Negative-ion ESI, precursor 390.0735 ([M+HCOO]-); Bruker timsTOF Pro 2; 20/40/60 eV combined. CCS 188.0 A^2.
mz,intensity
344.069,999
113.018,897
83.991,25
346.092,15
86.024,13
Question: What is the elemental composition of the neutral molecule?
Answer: C14H14F3N3O2S
Question: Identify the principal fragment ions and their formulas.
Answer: 344.069 C14H13F3N3O2S-; 113.018 C4H5N2S-
Question: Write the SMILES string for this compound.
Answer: N(C(=O)NCc1cscn1)C(C)c1ccc(OC(F)(F)F)cc1
